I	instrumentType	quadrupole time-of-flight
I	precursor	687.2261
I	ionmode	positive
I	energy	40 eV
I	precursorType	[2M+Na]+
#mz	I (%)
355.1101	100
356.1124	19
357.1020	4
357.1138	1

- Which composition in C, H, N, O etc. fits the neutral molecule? C17H20N2O3S
- Assign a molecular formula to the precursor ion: C34H40N4NaO6S2+
